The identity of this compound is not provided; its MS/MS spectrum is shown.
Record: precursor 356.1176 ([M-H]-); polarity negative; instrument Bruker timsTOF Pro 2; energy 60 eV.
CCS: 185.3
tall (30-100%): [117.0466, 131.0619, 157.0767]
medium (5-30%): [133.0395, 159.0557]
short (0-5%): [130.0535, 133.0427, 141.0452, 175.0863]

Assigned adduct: [M-H]-. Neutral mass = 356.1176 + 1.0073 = 357.1249 Da.
10 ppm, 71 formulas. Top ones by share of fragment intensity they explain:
C14H17F2N5O4 0.0 ppm, 100%
C12H20ClN9S -0.6 ppm, 100%
C19H20ClN3O2 +1.3 ppm, 100%
C14H21Cl2N7 +3.7 ppm, 100%
Explained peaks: C19H20ClN3O2 ties C14H21Cl2N7. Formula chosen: C19H20ClN3O2 (+1.3 ppm, RDBE 11).
Identify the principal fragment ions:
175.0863 C10H11N2O-, loss of C9H8ClNO
159.0557 C9H7N2O-, loss of C10H12ClNO
157.0767 C10H9N2-, loss of C9H10ClNO2
133.0395 C7H5N2O-, loss of C12H14ClNO
131.0619 C8H7N2-, loss of C11H12ClNO2
117.0466 C7H5N2-, loss of C12H14ClNO2
Structural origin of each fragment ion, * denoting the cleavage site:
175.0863 *N1c2ccccc2NC(=O)C1(C)C
Note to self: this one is Cc1ccc(Cl)cc1NCC(=O)N1c2ccccc2NC(=O)C1(C)C, C19H20ClN3O2.
